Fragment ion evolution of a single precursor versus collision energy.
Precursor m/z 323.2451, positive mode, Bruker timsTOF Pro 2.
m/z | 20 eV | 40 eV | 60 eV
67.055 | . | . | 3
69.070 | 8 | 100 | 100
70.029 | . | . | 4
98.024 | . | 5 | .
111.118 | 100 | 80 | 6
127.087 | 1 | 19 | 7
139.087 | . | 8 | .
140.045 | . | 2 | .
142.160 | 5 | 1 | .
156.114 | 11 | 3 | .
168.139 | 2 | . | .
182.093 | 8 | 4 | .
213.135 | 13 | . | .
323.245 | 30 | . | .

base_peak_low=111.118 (C8H15+); base_peak_high=69.070 (C5H9+)
Question: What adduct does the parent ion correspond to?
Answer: [M+H]+
Question: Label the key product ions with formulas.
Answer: 213.135 C9H17N4O2+; 156.114 C7H14N3O+; 127.087 C6H11N2O+; 111.118 C8H15+; 69.070 C5H9+
Question: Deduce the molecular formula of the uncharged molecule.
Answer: C17H30N4O2
Question: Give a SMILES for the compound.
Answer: C1CCC(C(C)N(C)C(=O)NCCc2nc(C(C)C)no2)CC1
